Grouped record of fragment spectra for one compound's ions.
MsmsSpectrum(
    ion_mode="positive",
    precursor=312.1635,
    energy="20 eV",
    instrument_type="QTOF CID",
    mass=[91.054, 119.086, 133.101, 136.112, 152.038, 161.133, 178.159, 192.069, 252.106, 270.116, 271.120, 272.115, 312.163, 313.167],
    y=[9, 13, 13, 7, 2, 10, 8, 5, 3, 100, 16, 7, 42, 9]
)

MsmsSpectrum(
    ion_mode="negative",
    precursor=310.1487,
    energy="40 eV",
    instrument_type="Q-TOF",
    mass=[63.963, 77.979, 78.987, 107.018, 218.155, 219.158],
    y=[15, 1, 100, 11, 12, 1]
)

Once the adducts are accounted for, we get 311.1562 from 312.1635 as [M+H]+; 311.1560 from 310.1487 as [M-H]-.
FORMULA: C16H25NO3S
FRAGMENTS: from the [M+H]+ precursor, 270.116 C13H20NO3S+, 161.133 C12H17+, 133.101 C10H13+, 119.086 C9H11+, 91.054 C7H7+
NAME: 2-(ethanesulfonyl)-N-{3-[4-(propan-2-yl)phenyl]propyl}acetamide
SMILES: CCS(=O)(=O)CC(=O)NCCCc1ccc(C(C)C)cc1
